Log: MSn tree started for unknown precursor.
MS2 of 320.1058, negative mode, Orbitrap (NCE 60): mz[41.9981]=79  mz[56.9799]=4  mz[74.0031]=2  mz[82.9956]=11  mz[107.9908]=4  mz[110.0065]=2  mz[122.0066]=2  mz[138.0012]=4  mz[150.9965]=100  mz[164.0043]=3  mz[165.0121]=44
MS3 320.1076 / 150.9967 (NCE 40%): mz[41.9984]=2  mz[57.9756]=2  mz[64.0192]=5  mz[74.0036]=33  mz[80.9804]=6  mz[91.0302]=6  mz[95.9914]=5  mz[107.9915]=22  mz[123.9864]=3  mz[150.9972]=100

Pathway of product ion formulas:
C15H18N3O3S-, minus C9H15NO2 gives C6H3N2OS-
What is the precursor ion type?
[M-H]-
Candidate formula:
C15H19N3O3S
Which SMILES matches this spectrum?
C1CCCC(O)(CNC(=O)Cn2cnc3sccc3c2=O)C1
